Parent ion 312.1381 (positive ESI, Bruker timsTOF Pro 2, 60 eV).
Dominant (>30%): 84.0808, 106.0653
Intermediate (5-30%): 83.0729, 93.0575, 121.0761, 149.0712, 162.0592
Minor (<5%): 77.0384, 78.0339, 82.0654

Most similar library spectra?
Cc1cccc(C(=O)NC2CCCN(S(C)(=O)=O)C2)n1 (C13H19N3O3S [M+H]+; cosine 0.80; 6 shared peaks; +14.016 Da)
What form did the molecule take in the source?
[M+H]+
Possible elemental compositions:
C14H21N3O3S (+1.5 ppm), C11H22FN3O4S (-2.2 ppm), C13H23ClFNO4 (+2.8 ppm), C13H26ClNO3S (-4.4 ppm); 34 CHNOPSFCl formulas within 10 ppm
Proposed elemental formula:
C14H21N3O3S
Neutral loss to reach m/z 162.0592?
C8H10N2O
Any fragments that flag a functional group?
84.0808 = tetrahydropyridinium (piperidine type)
Putative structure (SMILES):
C1CCC(C(=O)NCCc2cccnc2)N(S(C)(=O)=O)C1
